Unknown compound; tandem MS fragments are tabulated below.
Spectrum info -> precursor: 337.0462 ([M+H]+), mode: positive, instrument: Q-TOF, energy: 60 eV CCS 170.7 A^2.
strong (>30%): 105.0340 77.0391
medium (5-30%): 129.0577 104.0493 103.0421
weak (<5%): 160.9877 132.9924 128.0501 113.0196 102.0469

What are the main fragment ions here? 77.0391 C6H5+. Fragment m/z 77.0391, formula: C6H5+. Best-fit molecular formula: C15H10F2N2O3S. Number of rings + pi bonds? 11. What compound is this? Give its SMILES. c1(F)cc(S(=O)(=O)Cc2noc(-c3ccccc3)n2)ccc1F.
